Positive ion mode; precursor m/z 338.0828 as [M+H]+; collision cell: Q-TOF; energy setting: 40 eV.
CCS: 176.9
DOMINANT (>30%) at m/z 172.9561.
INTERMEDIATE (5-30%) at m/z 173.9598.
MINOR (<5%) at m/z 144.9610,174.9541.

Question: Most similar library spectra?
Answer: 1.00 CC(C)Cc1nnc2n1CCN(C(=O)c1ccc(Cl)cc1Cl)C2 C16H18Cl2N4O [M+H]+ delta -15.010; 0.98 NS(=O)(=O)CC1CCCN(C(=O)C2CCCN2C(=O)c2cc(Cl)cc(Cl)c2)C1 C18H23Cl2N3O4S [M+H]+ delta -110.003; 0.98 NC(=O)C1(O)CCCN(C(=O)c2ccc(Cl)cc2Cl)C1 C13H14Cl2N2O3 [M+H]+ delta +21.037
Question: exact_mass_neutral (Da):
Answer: 337.0749
Question: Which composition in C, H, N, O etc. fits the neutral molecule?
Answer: C16H17Cl2N3O
Question: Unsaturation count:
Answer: 9
Question: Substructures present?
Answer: amide, benzene ring, piperidine, pyrazole, aryl chloride
Question: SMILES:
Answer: Cn1cc(C2CCN(C(=O)c3c(Cl)cccc3Cl)CC2)cn1
Question: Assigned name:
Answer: 1-(2,6-dichlorobenzoyl)-4-(1-methyl-1H-pyrazol-4-yl)piperidine
